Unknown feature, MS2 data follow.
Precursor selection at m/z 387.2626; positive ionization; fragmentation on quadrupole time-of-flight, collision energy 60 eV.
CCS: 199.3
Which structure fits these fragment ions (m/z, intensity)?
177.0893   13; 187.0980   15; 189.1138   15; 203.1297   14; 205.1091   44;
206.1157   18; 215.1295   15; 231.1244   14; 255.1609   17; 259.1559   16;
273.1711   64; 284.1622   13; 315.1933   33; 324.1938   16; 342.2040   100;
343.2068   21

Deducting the [M+H]+ adduct from the precursor gives 387.2626 - 1.0073 = 386.2553 Da.
My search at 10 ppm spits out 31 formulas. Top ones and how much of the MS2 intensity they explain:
C21H33F3N2O +2.1 ppm, 72%
C19H30N8O +2.8 ppm, 91%
C19H38N4S2 +4.0 ppm, 74%
C23H34N2O3 -4.2 ppm, 89%
Fragments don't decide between C19H30N8O and C23H34N2O3 here. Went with C19H30N8O (+2.8 ppm, RDBE 9).
Reading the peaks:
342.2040 C17H24N7O+, loss of dimethylamine or ethylamine (C2H7N)
324.1938 C17H22N7+, loss of C2H9NO
273.1711 C15H21N4O+, loss of C4H10N4
259.1559 C14H19N4O+, loss of C5H12N4
255.1609 C15H19N4+, loss of C4H12N4O
215.1295 C12H15N4+, loss of C7H16N4O
205.1091 C10H13N4O+, loss of C9H18N4
Likely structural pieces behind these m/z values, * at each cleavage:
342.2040 *CC1CC(O)CN1c1cc(N2CCC(Cn3cncn3)CC2)ncn1
324.1938 *CC1CC(*)CN1c1cc(N2CCC(Cn3cncn3)CC2)ncn1
273.1711 *CC1CCN(c2cc(N3CC(O)CC3C*)ncn2)CC1
Hence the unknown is CN(C)CC1CC(O)CN1c1cc(N2CCC(Cn3cncn3)CC2)ncn1, corresponding to C19H30N8O.
